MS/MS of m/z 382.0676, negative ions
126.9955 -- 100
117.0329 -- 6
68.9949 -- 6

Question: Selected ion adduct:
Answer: [M+HCOO]-
Question: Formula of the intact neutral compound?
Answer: C14H15ClF3NO3
Question: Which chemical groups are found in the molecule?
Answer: amide, alcohol, benzene ring, pyrrolidine, trifluoromethyl, aryl chloride
Question: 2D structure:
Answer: CC(Oc1cccc(Cl)c1)C(=O)N1CCC(O)(C(F)(F)F)C1
Question: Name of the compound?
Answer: 2-(3-chlorophenoxy)-1-[3-hydroxy-3-(trifluoromethyl)pyrrolidin-1-yl]propan-1-one
Question: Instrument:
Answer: Bruker timsTOF Pro 2
Question: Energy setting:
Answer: 60 eV
Question: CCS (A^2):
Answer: 179.0
